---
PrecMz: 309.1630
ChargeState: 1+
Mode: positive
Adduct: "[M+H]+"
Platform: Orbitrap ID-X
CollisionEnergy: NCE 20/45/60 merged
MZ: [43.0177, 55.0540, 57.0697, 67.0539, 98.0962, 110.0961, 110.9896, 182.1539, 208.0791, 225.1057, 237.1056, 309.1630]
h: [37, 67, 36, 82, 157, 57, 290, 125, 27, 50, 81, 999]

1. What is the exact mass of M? 308.1558
2. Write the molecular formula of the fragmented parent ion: C16H25N2O2S+
3. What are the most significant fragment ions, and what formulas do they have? 182.1539 C11H20NO+; 110.9896 C5H3OS+; 98.0962 C6H12N+
4. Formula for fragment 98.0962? C6H12N+
5. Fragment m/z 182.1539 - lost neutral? C5H5NOS
6. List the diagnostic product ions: 57.0697 = butyl cation
7. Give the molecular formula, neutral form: C16H24N2O2S
8. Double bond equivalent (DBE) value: 6
9. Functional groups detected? amide, tertiary amine, piperidine, thiophene
10. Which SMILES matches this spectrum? O=C(NCC1CCN(C2CCOCC2)CC1)c1cccs1
